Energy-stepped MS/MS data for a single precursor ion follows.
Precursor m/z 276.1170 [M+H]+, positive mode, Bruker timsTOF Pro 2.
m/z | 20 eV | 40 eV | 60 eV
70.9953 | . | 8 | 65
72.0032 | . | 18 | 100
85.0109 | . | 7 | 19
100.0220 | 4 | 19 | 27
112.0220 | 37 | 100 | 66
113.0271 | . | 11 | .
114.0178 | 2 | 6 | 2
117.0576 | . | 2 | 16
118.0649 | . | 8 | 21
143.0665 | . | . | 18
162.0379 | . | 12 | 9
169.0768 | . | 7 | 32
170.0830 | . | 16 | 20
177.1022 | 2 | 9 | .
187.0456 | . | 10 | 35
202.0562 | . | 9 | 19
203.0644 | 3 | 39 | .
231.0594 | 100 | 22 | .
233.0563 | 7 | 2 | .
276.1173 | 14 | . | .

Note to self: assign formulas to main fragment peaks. 231.0594 C12H11N2OS+, 203.0644 C11H11N2S+, 202.0562 C11H10N2S+, 187.0456 C11H9NS+, 118.0649 C8H8N+, 117.0576 C8H7N+, 112.0220 C5H6NS+, 100.0220 C4H6NS+
Q: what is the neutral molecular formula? C14H17N3OS
Which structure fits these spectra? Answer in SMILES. CCNC(=O)c1cccc(NCc2nc(C)cs2)c1
